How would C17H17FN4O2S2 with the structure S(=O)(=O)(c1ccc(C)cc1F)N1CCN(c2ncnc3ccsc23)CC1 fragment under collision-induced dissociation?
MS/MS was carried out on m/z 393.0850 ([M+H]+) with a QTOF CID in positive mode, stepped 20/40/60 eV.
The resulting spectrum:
strong (>30%): 393.0866
medium (5-30%): 136.0095 152.0283 164.0286 165.0358 166.0432 178.0441 219.0707
